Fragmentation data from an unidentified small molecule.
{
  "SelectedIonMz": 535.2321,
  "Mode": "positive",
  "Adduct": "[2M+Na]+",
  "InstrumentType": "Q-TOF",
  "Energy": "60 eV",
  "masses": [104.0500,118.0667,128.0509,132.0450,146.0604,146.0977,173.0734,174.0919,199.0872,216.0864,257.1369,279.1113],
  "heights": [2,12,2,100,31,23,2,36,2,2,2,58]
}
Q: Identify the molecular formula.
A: C15H16N2O2
Q: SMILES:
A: C1CC(C)N(C(=O)c2cc(C)on2)c2ccccc21
